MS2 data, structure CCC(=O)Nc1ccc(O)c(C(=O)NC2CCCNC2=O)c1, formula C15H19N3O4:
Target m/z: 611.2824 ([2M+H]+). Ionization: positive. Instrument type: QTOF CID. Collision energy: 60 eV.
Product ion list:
<mz>192.066 115.087 70.066 97.079 282.049</mz>
<intensity>100 94 15 4 2</intensity>
